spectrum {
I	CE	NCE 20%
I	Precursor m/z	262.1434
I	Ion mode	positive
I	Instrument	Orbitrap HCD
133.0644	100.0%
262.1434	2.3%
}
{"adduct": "[M+H]+", "formula": "C15H19NO3", "fragments": "133.0644 C9H9O+", "groups": "carboxylic acid; amide; benzene ring; piperidine", "smiles": "Cc1cccc(C(=O)N2CCCCC2C(=O)O)c1C", "name": "1-(2,3-DIMETHYLBENZOYL)PIPERIDINE-2-CARBOXYLIC ACID"}
